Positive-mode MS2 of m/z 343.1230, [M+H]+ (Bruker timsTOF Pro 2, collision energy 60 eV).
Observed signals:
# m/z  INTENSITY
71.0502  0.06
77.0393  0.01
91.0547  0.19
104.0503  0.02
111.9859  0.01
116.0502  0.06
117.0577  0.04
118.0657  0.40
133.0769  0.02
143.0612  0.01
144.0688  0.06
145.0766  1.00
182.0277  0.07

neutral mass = 342.1150
precursor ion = C17H19N4O2S+
fragments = 182.0277 C8H8NO2S+; 145.0766 C9H9N2+; 144.0688 C9H8N2+; 116.0502 C8H6N+; 71.0502 C4H7O+
formula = C17H18N4O2S
rdbe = 11
groups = amide; benzene ring; imidazole; thiazole
smiles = Cc1ccc2[nH]c(CNC(=O)c3csc(C4CCCO4)n3)nc2c1
